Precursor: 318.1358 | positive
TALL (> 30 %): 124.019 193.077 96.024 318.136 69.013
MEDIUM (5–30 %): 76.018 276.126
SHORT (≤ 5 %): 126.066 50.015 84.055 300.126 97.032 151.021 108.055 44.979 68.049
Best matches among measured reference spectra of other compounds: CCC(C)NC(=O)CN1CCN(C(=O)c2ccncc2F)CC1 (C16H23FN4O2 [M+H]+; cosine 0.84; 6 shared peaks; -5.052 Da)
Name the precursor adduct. [M+H]+
Possible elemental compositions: C15H16FN5O2 (-0.9 ppm), C9H22Cl2FN7 (-4.0 ppm), C10H25ClN3O4P (+4.4 ppm), C12H17F2N5O3 (-4.5 ppm); 23 CHNOPSFCl formulas within 5 ppm
So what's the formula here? C15H16FN5O2
Main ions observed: 193.077 C10H10FN2O+, 124.019 C6H3FNO+, 96.024 C5H3FN+
rdbe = 10
Structure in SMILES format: CC(=O)Nc1cnn(C2CCN(C(=O)c3ccncc3F)C2)c1
What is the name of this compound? N-{1-[1-(3-fluoropyridine-4-carbonyl)pyrrolidin-3-yl]-1H-pyrazol-4-yl}acetamide
Instrument: Orbitrap ID-X, MSn scans merged into one pseudo-MS2
CE: merged NCE 20/30/40/60
